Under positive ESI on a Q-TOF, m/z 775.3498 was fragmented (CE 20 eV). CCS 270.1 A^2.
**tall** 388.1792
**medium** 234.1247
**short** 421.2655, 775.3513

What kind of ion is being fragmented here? [2M+H]+. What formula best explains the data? C19H22FN5O3. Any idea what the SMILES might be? CCN1C(=O)CCC(C(=O)Nc2ccc(F)c(C(N)=O)c2)C1c1cnn(C)c1. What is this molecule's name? N-(3-carbamoyl-4-fluorophenyl)-1-ethyl-2-(1-methyl-1H-pyrazol-4-yl)-6-oxopiperidine-3-carboxamide.
